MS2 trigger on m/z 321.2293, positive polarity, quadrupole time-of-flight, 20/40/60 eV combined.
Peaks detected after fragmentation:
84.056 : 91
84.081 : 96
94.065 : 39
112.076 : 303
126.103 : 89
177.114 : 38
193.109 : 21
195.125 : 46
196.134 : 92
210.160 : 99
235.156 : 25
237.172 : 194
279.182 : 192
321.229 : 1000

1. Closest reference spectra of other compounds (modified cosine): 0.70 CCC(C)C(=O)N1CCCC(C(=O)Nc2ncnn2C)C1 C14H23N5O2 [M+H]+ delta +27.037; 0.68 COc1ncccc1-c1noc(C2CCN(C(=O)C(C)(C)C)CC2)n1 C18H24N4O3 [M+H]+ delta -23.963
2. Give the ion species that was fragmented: [M+H]+
3. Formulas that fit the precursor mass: C14H29FN4O3 (-1.1 ppm), C17H28N4O2 (+2.5 ppm), C15H33N2O3P (-2.7 ppm), C16H32O6 (+6.7 ppm); 11 CHNOPSFCl formulas within 10 ppm
4. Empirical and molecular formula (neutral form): C17H28N4O2
5. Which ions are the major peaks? 279.182 C14H23N4O2+, 237.172 C12H21N4O+, 210.160 C11H20N3O+, 112.076 C6H10NO+, 84.081 C5H10N+
6. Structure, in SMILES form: CC(C)n1nccc1NC(=O)C1CCN(C(=O)C(C)(C)C)CC1
7. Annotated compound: 1-(2,2-dimethylpropanoyl)-N-[1-(propan-2-yl)-1H-pyrazol-5-yl]piperidine-4-carboxamide
